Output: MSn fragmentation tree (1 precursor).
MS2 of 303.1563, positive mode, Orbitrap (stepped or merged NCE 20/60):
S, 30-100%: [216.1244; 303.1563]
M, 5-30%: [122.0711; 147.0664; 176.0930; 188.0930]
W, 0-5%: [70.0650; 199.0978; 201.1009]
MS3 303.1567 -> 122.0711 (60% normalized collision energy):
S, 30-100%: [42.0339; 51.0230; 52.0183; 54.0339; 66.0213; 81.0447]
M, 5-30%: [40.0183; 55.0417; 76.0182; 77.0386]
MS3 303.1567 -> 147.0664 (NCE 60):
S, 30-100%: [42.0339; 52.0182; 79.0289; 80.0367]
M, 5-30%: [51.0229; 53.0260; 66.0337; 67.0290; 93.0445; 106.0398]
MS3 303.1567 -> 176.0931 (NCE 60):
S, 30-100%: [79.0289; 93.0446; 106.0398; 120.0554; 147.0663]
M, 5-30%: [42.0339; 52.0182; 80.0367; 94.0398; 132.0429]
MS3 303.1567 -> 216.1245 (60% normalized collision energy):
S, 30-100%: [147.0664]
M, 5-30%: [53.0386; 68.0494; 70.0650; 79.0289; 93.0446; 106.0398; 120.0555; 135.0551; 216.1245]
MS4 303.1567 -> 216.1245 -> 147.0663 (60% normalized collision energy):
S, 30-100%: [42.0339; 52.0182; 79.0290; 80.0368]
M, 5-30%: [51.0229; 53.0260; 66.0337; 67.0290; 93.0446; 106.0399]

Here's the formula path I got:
C14H19N6O2+ -(C7H12N2O2)-> C7H7N4+
C14H19N6O2+ -(C6H9NO2)-> C8H10N5+
C14H19N6O2+ -(C3H5NO2)-> C11H14N5+ -(C4H7N)-> C7H7N4+
{"adduct": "[M+H]+", "formula": "C14H18N6O2", "name": "3-(1-{1,6-dimethyl-1H-pyrazolo[3,4-d]pyrimidin-4-yl}pyrrolidin-3-yl)-1,3-oxazolidin-2-one", "smiles": "Cc1nc(N2CCC(N3CCOC3=O)C2)c2cnn(C)c2n1"}
